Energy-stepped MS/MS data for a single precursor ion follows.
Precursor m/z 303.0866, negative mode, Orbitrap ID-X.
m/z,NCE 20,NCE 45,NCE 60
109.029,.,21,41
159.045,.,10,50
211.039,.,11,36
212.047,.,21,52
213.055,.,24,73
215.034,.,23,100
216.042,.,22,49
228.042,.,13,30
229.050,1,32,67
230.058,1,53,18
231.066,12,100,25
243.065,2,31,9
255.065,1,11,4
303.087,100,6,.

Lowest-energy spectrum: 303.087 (C16H15O6-) on top. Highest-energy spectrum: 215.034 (C12H7O4-) on top.
- Identify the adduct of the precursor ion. [M-H]-
- Give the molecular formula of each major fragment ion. 255.065 C15H11O4-; 243.065 C14H11O4-; 231.066 C13H11O4-; 230.058 C13H10O4-; 229.050 C13H9O4-; 228.042 C13H8O4-; 216.042 C12H8O4-; 215.034 C12H7O4-
- Composition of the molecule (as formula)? C16H16O6
- Which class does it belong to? Ethers
- Pathway/superclass/class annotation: Shikimates and Phenylpropanoids > Isoflavonoids
- Predicted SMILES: c12cc(O)c(O)cc1CC(O)(CO)COc1cc(O)ccc1-2
- Proposed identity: (R)-7-(Hydroxymethyl)-7,8-dihydro-6H-dibenzo[b,d]oxocine-3,7,10,11-tetraol
